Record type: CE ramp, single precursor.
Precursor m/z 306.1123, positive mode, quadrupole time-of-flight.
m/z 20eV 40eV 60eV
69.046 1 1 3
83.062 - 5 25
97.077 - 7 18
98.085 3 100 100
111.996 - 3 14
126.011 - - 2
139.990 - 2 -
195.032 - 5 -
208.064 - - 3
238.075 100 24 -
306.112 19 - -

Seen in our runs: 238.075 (C11H13ClN3O+) tops the low-energy scan, 98.085 (C5H10N2+) tops the high-energy scan.
ADDUCT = [M+H]+
FRAGMENTS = 238.075 C11H13ClN3O+, 111.996 C5H3ClN+, 98.085 C5H10N2+, 97.077 C5H9N2+, 83.062 C4H7N2+
FORMULA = C14H16ClN5O
SMILES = CN1CCN(C(=O)c2ccc(Cl)cn2)CC1c1ncc[nH]1
